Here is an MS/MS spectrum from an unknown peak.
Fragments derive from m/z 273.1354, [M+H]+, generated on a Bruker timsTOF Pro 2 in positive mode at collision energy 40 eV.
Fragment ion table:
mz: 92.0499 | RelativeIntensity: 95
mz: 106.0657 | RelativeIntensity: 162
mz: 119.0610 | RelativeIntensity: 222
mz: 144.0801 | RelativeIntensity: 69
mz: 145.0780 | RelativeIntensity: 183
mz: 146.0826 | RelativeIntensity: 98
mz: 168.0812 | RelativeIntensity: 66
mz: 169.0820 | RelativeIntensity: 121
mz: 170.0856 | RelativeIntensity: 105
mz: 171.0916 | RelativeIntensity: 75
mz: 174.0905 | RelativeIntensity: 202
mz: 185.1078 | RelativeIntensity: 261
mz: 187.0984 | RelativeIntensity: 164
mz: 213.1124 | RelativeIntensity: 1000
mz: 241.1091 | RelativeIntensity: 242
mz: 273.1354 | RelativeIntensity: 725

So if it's [M+H]+, the molecule itself is 273.1354 - 1.0073 = 272.1281 Da.
Considering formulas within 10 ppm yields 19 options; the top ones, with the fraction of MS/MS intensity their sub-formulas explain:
C11H17FN4O3 -1.3 ppm, 79%
C6H18ClFN8O +1.9 ppm, 59%
C14H16N4O2 +2.9 ppm, 96%
C9H16F4N4O +7.7 ppm, 59%
Chosen: C14H16N4O2. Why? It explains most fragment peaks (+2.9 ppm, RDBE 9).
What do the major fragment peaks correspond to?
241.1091 C13H13N4O+, loss of methanol (CH4O)
213.1124 C12H13N4+, loss of C2H4O2
187.0984 C10H11N4+, loss of C4H6O2
92.0499 C6H6N+, loss of C8H11N3O2
The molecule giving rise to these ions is COC(=O)C1CCc2nnc(-c3ncccc3C)n2C1 (C14H16N4O2).
Stereochemistry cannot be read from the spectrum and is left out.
